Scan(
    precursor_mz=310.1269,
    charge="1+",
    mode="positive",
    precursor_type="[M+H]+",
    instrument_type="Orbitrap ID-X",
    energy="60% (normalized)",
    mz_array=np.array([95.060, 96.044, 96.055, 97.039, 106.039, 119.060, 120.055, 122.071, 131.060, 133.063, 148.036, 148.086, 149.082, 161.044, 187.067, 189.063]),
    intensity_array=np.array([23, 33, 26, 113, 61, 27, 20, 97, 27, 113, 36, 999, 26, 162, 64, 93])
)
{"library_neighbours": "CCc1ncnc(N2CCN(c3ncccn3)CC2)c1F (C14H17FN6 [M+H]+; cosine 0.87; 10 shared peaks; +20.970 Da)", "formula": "C14H14F3N5", "fragments": "189.063 C8H8F3N2+; 148.086 C8H10N3+; 133.063 C7H7N3+; 122.071 C6H8N3+; 106.039 C5H4N3+", "groups": "pyridine; piperazine; pyrimidine; trifluoromethyl", "smiles": "FC(F)(F)c1cc(N2CCN(c3ncccn3)CC2)ccn1"}
